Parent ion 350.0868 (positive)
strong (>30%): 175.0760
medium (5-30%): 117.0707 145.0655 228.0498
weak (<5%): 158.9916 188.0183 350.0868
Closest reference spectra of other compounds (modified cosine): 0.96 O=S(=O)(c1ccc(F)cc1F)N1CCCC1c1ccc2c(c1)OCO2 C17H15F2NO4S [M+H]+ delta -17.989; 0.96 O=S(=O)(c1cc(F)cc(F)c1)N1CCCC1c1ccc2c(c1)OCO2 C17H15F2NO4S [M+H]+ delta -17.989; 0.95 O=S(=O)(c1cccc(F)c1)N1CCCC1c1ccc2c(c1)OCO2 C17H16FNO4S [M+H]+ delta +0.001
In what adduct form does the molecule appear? [M+H]+
Possible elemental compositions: C10H13F6N5S (-0.2 ppm), C17H16FNO4S (+3.2 ppm), C13H15N7OS2 (+4.5 ppm), C9H20FN3O6S2 (+5.1 ppm), C18H17F2NS2 (+7.1 ppm); 99 CHNOPSFCl formulas within 10 ppm
So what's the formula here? C17H16FNO4S
SMILES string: O=S(=O)(c1ccc(F)cc1)N1CCCC1c1ccc2c(c1)OCO2
Instrument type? Bruker timsTOF Pro 2
Which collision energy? 20 eV
CCS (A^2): 169.0
